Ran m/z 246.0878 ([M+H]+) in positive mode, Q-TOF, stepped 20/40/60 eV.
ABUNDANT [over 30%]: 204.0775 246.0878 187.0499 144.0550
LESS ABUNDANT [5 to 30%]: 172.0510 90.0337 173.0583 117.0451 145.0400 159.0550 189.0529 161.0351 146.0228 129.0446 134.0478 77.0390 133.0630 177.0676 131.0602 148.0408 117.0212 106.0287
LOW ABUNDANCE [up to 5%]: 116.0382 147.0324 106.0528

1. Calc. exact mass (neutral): 245.0800
2. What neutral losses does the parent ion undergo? C3H6O2 (C3H6O2 (methyl acetate or propionic acid)) to 172.0510
3. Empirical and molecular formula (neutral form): C12H11N3O3
4. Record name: 3-methoxy-4-[(5-methyl-1,2,4-oxadiazol-3-yl)methoxy]benzonitrile
5. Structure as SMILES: COc1cc(C#N)ccc1OCc1noc(C)n1
